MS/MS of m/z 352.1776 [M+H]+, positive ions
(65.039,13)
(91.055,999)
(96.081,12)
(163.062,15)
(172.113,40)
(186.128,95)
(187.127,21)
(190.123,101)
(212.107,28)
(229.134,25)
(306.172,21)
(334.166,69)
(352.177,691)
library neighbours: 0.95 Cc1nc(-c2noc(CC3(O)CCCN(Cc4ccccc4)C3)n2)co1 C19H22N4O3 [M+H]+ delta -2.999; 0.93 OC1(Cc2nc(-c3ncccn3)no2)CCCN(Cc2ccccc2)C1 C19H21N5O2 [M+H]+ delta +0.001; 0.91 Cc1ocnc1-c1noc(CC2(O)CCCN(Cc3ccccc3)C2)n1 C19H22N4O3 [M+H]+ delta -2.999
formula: C19H21N5O2
precursor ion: C19H22N5O2+
neutral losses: H2O (water) to 334.166
name: 1-benzyl-3-{[3-(pyrimidin-4-yl)-1,2,4-oxadiazol-5-yl]methyl}piperidin-3-ol
smiles: c1cccc(CN2CCCC(O)(Cc3nc(-c4ccncn4)no3)C2)c1
instrument: Bruker timsTOF Pro 2
collision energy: 20/40/60 eV combined
ccs: 183.1
